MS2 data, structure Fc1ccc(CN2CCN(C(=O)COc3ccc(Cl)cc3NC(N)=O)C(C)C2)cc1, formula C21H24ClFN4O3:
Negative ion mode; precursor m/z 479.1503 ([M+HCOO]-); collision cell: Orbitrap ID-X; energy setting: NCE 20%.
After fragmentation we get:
433.1420:100 182.0009:38 270.0524:30 41.9981:13[CNO-] 390.1380:7[C20H22ClFN3O2-] 154.0060:5
